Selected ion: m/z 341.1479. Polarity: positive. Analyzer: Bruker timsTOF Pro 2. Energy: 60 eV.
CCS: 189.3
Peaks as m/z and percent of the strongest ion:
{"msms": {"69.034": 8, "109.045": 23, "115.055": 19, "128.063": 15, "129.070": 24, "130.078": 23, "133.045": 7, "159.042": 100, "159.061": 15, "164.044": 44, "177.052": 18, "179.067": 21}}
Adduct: [M+H]+. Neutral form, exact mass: 340.1399. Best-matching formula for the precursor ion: C17H20F3N2O2+. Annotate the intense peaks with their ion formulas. 159.042 C8H6F3+, 130.078 C10H10+, 129.070 C10H9+. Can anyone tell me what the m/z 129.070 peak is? C10H9+. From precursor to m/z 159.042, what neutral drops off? C9H14N2O2. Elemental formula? C17H19F3N2O2. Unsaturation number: 8. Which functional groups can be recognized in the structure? amide, benzene ring, trifluoromethyl. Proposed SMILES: CNC(=O)C1(C(=O)NC2CC(c3ccc(C(F)(F)F)cc3)C2)CC1. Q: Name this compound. N'1-methyl-N1-[(1r,3r)-3-[4-(trifluoromethyl)phenyl]cyclobutyl]cyclopropane-1,1-dicarboxamide.
